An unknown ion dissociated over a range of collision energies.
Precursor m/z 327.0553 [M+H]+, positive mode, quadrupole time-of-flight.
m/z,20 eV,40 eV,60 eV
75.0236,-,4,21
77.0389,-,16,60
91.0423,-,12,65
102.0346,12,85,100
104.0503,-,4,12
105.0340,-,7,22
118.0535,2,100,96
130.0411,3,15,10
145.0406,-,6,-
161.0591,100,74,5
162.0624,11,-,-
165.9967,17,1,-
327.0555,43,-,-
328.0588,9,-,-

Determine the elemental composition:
C15H10N4O3S
Library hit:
3-cyano-N-(5-phenyl-1,3,4-oxadiazol-2-yl)benzene-1-sulfonamide
Proposed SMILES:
N#Cc1cccc(S(=O)(=O)Nc2nnc(-c3ccccc3)o2)c1
